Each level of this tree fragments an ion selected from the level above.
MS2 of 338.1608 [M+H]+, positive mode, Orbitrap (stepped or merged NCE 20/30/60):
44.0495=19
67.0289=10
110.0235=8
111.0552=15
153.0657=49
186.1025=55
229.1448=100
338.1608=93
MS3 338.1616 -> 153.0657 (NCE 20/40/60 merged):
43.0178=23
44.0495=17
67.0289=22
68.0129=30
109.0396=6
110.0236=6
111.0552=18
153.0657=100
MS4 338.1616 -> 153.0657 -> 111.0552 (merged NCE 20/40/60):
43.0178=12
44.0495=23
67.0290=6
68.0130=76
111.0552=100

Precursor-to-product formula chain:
C18H20N5O2+ -(C11H11N3)-> C7H9N2O2+ -(C2H2O)-> C5H7N2O+
1. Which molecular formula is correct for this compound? C18H19N5O2
2. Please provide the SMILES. Cc1oncc1C(=O)NCCn1nc(-c2ccccn2)cc1C1CC1
